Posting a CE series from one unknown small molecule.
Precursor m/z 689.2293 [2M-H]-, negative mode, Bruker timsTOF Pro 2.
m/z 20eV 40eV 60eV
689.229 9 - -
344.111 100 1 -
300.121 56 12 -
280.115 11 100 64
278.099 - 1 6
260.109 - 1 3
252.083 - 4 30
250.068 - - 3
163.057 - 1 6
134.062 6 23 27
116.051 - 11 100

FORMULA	C19H17F2NO3
SMILES	O=C(O)Cc1cccc(C(=O)NC2(c3c(F)cccc3F)CCC2)c1
NAME	2-(3-{[1-(2,6-difluorophenyl)cyclobutyl]carbamoyl}phenyl)acetic acid
